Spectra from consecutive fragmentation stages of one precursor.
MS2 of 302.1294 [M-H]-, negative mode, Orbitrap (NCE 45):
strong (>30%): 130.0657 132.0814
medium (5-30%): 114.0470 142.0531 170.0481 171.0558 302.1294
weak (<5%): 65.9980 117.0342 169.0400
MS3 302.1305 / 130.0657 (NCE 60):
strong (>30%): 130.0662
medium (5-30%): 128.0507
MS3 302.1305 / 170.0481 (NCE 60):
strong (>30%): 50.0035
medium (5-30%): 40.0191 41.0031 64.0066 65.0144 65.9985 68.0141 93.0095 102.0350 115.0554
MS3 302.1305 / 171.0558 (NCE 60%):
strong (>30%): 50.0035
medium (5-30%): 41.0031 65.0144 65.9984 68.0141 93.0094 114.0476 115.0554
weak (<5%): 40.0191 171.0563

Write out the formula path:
C19H16N3O-, minus C10H8N2O gives C9H8N-
C19H16N3O-, minus C9H10N gives C10H6N2O-
C19H16N3O-, minus C9H9N gives C10H7N2O-
FORMULA: C19H17N3O
SMILES: CC1CN(C(=O)c2cn[nH]c2-c2ccccc2)c2ccccc21
NAME: 3-methyl-1-(3-phenyl-1H-pyrazole-4-carbonyl)-2,3-dihydro-1H-indole
